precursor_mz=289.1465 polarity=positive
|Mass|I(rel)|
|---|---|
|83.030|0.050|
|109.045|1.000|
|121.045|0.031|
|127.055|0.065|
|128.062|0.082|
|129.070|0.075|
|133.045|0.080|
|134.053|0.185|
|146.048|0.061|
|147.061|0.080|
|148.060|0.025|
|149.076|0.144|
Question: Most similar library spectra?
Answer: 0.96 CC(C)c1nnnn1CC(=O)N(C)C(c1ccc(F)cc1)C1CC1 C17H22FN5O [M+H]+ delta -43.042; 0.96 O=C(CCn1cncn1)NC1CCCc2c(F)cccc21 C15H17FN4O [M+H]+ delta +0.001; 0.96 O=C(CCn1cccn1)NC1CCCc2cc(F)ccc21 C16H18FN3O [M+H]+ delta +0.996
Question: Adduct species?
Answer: [M+H]+
Question: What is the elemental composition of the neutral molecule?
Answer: C15H17FN4O
Question: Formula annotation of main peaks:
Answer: 149.076 C10H10F+; 147.061 C10H8F+; 134.053 C9H7F+; 133.045 C9H6F+; 129.070 C10H9+; 127.055 C10H7+; 121.045 C8H6F+; 109.045 C7H6F+
Question: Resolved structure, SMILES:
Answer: CC1c2cc(F)ccc2CCN1C(=O)CCn1cncn1
Question: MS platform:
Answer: Bruker timsTOF Pro 2
Question: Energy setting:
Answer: 60 eV
Question: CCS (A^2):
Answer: 172.8
